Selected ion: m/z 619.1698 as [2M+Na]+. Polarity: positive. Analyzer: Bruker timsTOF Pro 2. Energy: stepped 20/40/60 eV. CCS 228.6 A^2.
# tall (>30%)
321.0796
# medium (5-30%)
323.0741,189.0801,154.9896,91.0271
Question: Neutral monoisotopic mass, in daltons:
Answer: 298.0900
Question: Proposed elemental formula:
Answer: C12H15FN4O2S
Question: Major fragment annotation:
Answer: 189.0801 C9H11FN2Na+, 91.0271 C3H4N2Na+
Question: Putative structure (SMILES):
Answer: CCCNc1cccc(F)c1NS(=O)(=O)c1c[nH]cn1
Question: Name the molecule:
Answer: N-[2-fluoro-6-(propylamino)phenyl]-1H-imidazole-4-sulfonamide
